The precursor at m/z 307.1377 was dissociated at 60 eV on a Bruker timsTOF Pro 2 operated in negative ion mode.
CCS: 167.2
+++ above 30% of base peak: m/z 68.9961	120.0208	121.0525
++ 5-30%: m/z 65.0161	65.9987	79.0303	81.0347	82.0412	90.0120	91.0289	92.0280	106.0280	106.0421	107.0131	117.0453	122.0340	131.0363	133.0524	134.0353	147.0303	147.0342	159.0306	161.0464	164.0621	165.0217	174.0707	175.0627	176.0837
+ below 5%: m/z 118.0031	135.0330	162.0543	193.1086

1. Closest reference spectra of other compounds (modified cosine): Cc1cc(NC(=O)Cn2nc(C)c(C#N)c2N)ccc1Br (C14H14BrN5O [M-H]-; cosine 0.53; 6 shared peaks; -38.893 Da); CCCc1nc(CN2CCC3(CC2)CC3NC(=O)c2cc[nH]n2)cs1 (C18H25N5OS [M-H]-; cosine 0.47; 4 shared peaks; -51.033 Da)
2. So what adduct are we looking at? [M-H]-
3. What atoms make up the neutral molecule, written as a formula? C12H19F3N4O2
4. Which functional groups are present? amide, alcohol, pyrazole, trifluoromethyl
5. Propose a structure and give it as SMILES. CC(C)(C)C(NC(=O)c1cnn(CCO)c1N)C(F)(F)F
